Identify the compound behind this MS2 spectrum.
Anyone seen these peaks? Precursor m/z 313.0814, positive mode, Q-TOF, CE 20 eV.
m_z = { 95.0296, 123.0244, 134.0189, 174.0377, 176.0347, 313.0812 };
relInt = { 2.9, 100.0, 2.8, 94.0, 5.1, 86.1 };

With [M+H]+ as the ion type, we get M = 313.0814 - 1.0073 = 312.0741.
Elemental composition C17H13FN2OS (+2.8 ppm, RDBE 12), picked from 71 formulas within 10 ppm.
Peak-by-peak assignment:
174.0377 C10H8NS+, loss of C7H6FNO
123.0244 C7H4FO+, loss of C10H10N2S
Which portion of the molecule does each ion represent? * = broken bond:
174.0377 *Cc1nc(-c2ccccc2)cs1
123.0244 *C(=O)c1ccc(F)cc1
All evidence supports C17H13FN2OS with the connectivity O=C(NCc1nc(-c2ccccc2)cs1)c1ccc(F)cc1.
